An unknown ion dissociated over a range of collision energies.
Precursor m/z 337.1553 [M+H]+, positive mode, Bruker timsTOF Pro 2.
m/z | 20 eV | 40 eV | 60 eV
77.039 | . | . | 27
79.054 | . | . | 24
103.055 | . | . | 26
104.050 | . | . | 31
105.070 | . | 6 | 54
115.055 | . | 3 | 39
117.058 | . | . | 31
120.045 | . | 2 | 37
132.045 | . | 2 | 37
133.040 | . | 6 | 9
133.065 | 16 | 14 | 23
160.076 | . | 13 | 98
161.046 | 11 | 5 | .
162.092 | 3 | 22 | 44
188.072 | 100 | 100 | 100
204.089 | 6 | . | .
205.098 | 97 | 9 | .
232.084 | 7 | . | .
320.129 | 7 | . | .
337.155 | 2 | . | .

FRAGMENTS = 205.098 C11H13N2O2+; 188.072 C11H10NO2+; 162.092 C10H12NO+; 161.046 C9H7NO2+; 160.076 C10H10NO+; 133.065 C9H9O+; 132.045 C8H6NO+; 120.045 C7H6NO+
FORMULA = C20H20N2O3
SMILES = C1(NC(=O)c2ccc(N3CCCC3=O)cc2)c2ccccc2CC1O
NAME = N-[(1S,2R)-2-hydroxy-2,3-dihydro-1H-inden-1-yl]-4-(2-oxopyrrolidin-1-yl)benzamide
